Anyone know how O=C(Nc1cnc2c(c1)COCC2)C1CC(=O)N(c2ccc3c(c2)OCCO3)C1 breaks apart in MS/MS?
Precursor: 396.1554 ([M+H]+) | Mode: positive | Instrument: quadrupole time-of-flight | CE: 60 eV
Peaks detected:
(108.045,7)(C6H6NO+) (121.076,6)(C7H9N2+) (122.061,4)(C7H8NO+) (133.077,3)(C8H9N2+) (136.040,3)(C7H6NO2+) (136.053,15) (147.056,6)(C8H7N2O+) (147.092,3)(C9H11N2+) (151.087,11)(C8H11N2O+) (152.071,5)(C8H10NO2+) (164.071,67)(C9H10NO2+) (175.087,51)(C10H11N2O+) (177.067,3)(C9H9N2O2+) (203.083,23)(C11H11N2O2+) (205.098,100)(C11H13N2O2+) (215.082,8)(C12H11N2O2+) (233.093,6)(C12H13N2O3+) (245.093,3)(C13H13N2O3+)
